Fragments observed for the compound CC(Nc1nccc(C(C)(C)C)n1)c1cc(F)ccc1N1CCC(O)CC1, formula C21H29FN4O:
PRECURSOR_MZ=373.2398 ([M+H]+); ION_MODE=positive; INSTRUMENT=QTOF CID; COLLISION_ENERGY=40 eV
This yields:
136.056; 4 <C8H7FN+>
148.056; 3 <C9H7FN+>
149.064; 2 <C9H8FN+>
150.072; 8 <C9H9FN+>
162.072; 6 <C10H9FN+>
163.080; 5 <C10H10FN+>
178.103; 51 <C11H13FN+>
178.135; 2
202.103; 2 <C13H13FN+>
204.119; 100 <C13H15FN+>
222.129; 61 <C13H17FNO+>
CCS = 191.1
